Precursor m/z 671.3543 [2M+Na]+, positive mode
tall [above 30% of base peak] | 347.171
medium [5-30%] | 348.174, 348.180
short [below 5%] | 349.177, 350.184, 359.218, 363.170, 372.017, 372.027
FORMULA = C20H24N2O2
INSTRUMENT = Bruker timsTOF Pro 2
COLLISION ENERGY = 20/40/60 eV combined
